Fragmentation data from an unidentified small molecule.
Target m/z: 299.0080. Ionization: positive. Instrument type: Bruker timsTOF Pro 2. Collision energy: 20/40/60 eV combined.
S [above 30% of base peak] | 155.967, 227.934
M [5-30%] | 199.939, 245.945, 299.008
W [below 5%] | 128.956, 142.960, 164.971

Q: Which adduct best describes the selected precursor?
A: [M+H]+
Q: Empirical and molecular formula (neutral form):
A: C12H11ClN2OS2
Q: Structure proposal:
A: CN(C(=O)c1csc(-c2ccc(Cl)s2)n1)C1CC1
